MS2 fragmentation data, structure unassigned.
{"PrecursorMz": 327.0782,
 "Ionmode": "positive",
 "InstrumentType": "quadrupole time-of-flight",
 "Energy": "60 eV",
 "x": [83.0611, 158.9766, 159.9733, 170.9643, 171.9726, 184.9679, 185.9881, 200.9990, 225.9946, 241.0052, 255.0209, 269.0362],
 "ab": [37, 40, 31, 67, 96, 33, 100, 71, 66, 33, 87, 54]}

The [M+H]+ assignment implies a neutral mass of 327.0782 - 1.0073 = 326.0709 Da.
Considering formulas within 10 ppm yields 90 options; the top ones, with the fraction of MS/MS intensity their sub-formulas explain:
C14H16Cl2N4O +2.5 ppm, 100%
C13H16ClN4O2P +3.0 ppm, 96%
C9H15FN4O6S +4.0 ppm, 96%
Since C14H16Cl2N4O explains more fragment intensity than any rival, it was chosen (+2.5 ppm, RDBE 8).
Fragment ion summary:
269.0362 C11H11Cl2N4+, loss of C3H6O
255.0209 C10H9Cl2N4+, loss of C4H8O
241.0052 C9H7Cl2N4+, loss of C5H10O
225.9946 C9H6Cl2N3+, loss of C5H11NO
Proposed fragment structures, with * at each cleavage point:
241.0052 *N(*)c1nnc(-c2ccc(Cl)cc2Cl)n1C
225.9946 *c1nnc(-c2ccc(Cl)cc2Cl)n1C
The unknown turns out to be 4-[5-(2,4-dichlorophenyl)-4-methyl-4H-1,2,4-triazol-3-yl]-1,4-oxazepane; its formula is C14H16Cl2N4O and its SMILES is Cn1c(-c2ccc(Cl)cc2Cl)nnc1N1CCCOCC1.
